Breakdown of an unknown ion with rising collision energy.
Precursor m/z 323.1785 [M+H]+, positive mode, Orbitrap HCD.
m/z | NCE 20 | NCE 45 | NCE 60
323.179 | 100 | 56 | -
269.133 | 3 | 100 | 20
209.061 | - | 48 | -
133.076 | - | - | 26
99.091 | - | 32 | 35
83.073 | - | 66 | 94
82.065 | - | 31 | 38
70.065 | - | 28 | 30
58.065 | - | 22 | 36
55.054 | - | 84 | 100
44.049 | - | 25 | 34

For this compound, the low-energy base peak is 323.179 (C17H27N2O2S+) and the high-energy base peak is 55.054 (C4H7+).
{"fragments": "269.133 C13H21N2O2S+; 99.091 C5H11N2+; 83.073 C5H9N+; 82.065 C5H8N+; 70.065 C4H8N+; 58.065 C3H8N+; 55.054 C4H7+; 44.049 C2H6N+", "formula": "C17H26N2O2S", "smiles": "Cc1ccc(S(=O)(=O)N2CCCN(C3CCC3)CC2)cc1C"}
